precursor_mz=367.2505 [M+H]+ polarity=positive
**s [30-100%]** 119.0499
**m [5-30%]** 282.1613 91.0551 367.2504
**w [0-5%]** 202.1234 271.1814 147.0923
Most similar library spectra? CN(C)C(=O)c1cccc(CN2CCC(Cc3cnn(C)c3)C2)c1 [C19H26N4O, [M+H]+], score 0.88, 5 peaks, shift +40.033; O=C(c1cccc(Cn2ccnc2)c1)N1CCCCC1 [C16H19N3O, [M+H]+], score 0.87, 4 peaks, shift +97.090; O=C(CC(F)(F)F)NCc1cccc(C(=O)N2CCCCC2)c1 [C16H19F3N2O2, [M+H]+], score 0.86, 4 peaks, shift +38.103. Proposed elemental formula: C22H30N4O. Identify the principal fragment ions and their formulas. 282.1613 C17H20N3O+, 119.0499 C8H7O+, 91.0551 C7H7+. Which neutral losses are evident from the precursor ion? C5H11N (piperidine) to 282.1613. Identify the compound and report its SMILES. Cn1nccc1C1CCCN(Cc2cccc(C(=O)N3CCCCC3)c2)C1. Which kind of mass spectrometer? Bruker timsTOF Pro 2. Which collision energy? 40 eV. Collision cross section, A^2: 185.7.
